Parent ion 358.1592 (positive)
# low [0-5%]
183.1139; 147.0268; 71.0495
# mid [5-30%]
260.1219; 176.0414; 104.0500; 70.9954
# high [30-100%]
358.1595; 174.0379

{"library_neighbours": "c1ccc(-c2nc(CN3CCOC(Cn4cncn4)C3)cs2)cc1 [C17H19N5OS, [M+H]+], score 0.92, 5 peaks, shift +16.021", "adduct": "[M+H]+", "formula": "C19H23N3O2S", "rdbe": "10", "smiles": "C1COC(C(=O)N2CCN(Cc3csc(-c4ccccc4)n3)CC2)C1", "instrument": "Bruker timsTOF Pro 2", "collision_energy": "stepped 20/40/60 eV", "ccs": "190.7"}
